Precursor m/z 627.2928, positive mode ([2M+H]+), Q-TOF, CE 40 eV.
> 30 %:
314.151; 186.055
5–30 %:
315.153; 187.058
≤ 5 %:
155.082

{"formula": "C17H19N3O3", "fragments": "314.151 C17H20N3O3+; 186.055 C11H8NO2+", "smiles": "Cn1cc(C(=O)N2CC(C)C(C(N)=O)C2)c2ccccc2c1=O"}
